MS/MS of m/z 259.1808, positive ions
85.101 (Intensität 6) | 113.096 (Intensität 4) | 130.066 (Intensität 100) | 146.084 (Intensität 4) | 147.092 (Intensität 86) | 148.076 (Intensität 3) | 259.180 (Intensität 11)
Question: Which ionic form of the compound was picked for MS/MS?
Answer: [M+H]+
Question: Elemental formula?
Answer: C16H22N2O
Question: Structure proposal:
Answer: CCC(CC)CC(=O)Nc1c(C)[nH]c2ccccc12
Question: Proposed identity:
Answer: 3-ethyl-N-(2-methyl-1H-indol-3-yl)pentanamide
Question: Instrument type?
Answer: Bruker timsTOF Pro 2
Question: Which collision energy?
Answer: 20 eV
Question: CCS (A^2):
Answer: 164.6
